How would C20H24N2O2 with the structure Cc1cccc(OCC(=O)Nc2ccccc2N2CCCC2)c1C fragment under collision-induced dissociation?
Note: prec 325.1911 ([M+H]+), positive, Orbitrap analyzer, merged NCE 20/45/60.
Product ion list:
70.0649 = 33 [C4H8N+], 85.0644 = 30, 105.0697 = 90 [C8H9+], 119.0602 = 137 [C7H7N2+], 133.0757 = 57 [C8H9N2+], 135.0802 = 69 [C9H11O+], 146.0962 = 97 [C10H12N+], 157.0758 = 51 [C10H9N2+], 158.0836 = 173 [C10H10N2+], 159.0915 = 31 [C10H11N2+], 161.1071 = 372 [C10H13N2+], 163.1228 = 43 [C10H15N2+], 175.1229 = 54 [C11H15N2+], 176.0944 = 60 [C10H12N2O+], 180.0807 = 216, 185.1072 = 148 [C12H13N2+], 186.1150 = 116 [C12H14N2+], 206.0965 = 40 [C15H12N+], 307.1804 = 30 [C20H23N2O+], 325.1908 = 999 [C20H25N2O2+]
